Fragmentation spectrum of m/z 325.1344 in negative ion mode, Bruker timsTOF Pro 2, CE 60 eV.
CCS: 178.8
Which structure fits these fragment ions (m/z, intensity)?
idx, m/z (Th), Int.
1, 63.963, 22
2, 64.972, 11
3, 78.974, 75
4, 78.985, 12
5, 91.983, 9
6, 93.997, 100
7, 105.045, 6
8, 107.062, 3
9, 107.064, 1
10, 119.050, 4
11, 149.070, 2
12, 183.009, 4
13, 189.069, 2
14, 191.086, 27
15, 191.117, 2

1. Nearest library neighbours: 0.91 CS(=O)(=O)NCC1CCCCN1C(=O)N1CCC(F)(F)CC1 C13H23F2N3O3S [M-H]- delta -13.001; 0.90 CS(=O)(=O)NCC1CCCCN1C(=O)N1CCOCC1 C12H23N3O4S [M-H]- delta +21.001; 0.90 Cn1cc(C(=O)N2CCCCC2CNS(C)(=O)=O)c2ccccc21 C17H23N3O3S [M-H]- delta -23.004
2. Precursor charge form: [M-H]-
3. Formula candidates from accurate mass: C14H22N4O3S (+1.3 ppm), C11H23FN4O4S (-2.2 ppm), C11H20F2N4O5 (+4.6 ppm), C15H23N2O4P (+6.5 ppm), C14H25ClF2N2S (+6.7 ppm); 44 CHNOPSFCl formulas within 10 ppm
4. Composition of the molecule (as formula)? C14H22N4O3S
5. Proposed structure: CS(=O)(=O)NCC1CCN(C(=O)c2n[nH]c3c2CCC3)CC1
6. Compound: N-[(1-{1H,4H,5H,6H-cyclopenta[c]pyrazole-3-carbonyl}piperidin-4-yl)methyl]methanesulfonamide
